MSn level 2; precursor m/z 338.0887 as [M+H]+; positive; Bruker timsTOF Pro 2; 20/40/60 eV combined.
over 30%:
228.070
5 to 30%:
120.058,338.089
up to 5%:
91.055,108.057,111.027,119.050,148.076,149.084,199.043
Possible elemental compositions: C10H16ClF4N3O3 (-0.6 ppm), C16H19NO3S2 (+2.3 ppm), C13H17F2NO5S (+5.6 ppm), C16H12ClN7 (-8.4 ppm), C12H21ClN3O2PS (+10.0 ppm); 81 CHNOPSFCl formulas within 10 ppm
Top-ranked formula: C16H19NO3S2
Functional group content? sulfone, tertiary amine, benzene ring, thiophene
What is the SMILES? CS(=O)(=O)c1cccc(OCCN2CCc3sccc3C2)c1
